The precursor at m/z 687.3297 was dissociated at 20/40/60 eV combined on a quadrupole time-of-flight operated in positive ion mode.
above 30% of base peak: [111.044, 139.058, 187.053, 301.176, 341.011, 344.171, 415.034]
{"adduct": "[2M+H]+", "neutral_mass": "343.1595", "precursor_ion": "C34H47F4N2O8+", "fragments": "111.044 C6H7O2+", "formula": "C17H23F2NO4", "rdbe": "6", "groups": "amide, methoxy, benzene ring", "smiles": "COc1ccc(CNC(=O)C2OCCC2C(C)C)c(OC(F)F)c1"}
